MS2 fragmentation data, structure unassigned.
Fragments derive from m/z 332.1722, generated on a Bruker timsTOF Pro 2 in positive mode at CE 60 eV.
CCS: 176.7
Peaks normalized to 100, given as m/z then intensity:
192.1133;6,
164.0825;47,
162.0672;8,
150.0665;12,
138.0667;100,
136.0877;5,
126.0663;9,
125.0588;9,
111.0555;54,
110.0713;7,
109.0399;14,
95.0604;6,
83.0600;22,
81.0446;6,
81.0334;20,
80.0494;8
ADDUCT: [M+H]+
FRAGMENTS: 164.0825 C8H10N3O+, 138.0667 C6H8N3O+, 111.0555 C5H7N2O+
FORMULA: C16H21N5O3
SMILES: Cn1ccnc(N2CCC(NC(=O)NCc3ccoc3)CC2)c1=O
